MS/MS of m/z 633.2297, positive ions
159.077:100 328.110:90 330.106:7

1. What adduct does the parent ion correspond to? [2M+Na]+
2. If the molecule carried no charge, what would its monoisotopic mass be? 305.1198
3. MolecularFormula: C15H19N3O2S
4. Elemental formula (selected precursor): C30H38N6NaO4S2+
5. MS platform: Bruker timsTOF Pro 2
6. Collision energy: stepped 20/40/60 eV
7. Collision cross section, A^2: 245.3
